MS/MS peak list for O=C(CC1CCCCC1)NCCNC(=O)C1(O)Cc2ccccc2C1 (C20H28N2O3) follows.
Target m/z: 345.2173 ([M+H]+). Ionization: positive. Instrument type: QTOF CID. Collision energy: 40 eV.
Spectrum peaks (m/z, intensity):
MEDIUM [5-30%]: 115.055 [C9H7+] 125.097 [C8H13O+] 143.050 [C10H7O+]
TALL [30-100%]: 87.056 [C3H7N2O+] 97.102 [C7H13+] 168.139 [C10H18NO+] 186.092 [C12H12NO+] 204.102 [C12H14NO2+]
CCS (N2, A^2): 195.1
